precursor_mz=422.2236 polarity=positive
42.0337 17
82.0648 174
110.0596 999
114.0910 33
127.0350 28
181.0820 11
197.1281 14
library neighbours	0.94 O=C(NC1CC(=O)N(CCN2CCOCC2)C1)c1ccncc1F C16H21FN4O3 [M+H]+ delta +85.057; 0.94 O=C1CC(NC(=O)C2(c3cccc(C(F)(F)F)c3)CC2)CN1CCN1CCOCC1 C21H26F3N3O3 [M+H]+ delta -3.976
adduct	[M+H]+
candidate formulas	C18H28FN9S (-2.2 ppm), C22H29F2N3O3 (-3.3 ppm), C20H37ClNO4P (+3.4 ppm), C13H32FN5O9 (-4.9 ppm); 43 CHNOPSFCl formulas within 5 ppm
formula	C22H29F2N3O3
smiles	O=C1CC(NC(=O)C2(c3ccc(F)cc3F)CCCC2)CN1CCN1CCOCC1
instrument	Orbitrap ID-X
collision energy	NCE 60
